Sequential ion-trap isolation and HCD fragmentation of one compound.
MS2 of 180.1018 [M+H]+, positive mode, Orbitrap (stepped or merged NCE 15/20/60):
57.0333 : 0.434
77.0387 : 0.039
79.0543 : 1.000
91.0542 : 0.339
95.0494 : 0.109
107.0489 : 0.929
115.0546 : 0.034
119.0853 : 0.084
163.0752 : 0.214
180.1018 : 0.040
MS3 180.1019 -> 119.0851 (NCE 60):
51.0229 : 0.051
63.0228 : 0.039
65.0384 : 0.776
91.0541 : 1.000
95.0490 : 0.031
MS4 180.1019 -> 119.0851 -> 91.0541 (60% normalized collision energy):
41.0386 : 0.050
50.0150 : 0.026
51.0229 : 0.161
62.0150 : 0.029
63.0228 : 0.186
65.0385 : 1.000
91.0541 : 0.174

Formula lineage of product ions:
C10H14NO2+ -(CH3NO2)-> C9H11+ -(C2H4)-> C7H7+
formula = C10H13NO2
smiles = CC(C(=O)O)C(N)c1ccccc1
